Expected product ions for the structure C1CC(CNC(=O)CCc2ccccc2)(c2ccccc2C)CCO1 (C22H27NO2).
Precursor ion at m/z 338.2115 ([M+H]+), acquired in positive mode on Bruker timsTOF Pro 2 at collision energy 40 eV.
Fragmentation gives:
79.0553  4% (C6H7+), 91.0551  12% (C7H7+), 97.0656  7% (C6H9O+), 105.0704  100% (C8H9+), 128.0629  11% (C10H8+), 129.0700  7% (C10H9+), 142.0785  5% (C11H10+), 143.0862  52% (C11H11+), 145.1020  12% (C11H13+), 156.0940  9% (C12H12+), 159.1177  4% (C12H15+), 171.1175  13% (C13H15+)
CCS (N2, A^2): 179.9
